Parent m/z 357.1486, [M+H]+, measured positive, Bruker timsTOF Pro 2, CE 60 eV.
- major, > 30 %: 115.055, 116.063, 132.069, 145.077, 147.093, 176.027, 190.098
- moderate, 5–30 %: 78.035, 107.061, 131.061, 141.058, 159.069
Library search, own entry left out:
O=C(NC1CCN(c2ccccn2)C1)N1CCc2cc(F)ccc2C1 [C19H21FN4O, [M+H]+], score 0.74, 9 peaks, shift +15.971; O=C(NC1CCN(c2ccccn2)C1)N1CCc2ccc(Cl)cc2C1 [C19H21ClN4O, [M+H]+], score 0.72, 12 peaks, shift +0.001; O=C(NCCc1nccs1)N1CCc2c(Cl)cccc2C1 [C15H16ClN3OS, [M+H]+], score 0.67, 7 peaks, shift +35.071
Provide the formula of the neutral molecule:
C19H21ClN4O
Anyone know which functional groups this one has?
urea; benzene ring; pyridine; pyrrolidine; aryl chloride
Which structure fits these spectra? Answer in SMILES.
O=C(NC1CCN(c2ccccn2)C1)N1CCc2c(Cl)cccc2C1
